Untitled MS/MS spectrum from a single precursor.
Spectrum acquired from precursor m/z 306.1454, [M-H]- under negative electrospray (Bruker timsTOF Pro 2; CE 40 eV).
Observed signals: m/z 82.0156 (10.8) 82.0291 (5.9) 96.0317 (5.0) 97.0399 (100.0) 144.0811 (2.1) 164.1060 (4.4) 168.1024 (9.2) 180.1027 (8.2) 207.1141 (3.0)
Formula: C15H21N3O4
Smiles: o1nc(NC(=O)CN2C(C(=O)O)CC3CCCCC32)cc1C
